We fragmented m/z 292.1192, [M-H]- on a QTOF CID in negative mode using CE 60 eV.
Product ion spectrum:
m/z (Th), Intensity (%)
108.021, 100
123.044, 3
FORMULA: C15H19NO5
RDBE: 7
SMILES: COc1ccccc1OCCC(=O)N1CCC(C(=O)O)C1
